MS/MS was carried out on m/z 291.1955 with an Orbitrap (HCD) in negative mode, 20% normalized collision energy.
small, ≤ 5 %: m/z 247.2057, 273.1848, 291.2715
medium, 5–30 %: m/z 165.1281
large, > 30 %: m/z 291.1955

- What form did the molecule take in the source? [M-H]-
- what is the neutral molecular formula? C18H28O3
- Precursor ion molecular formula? C18H27O3-
- Fragment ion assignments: 247.2057 C17H27O-; 165.1281 C11H17O-
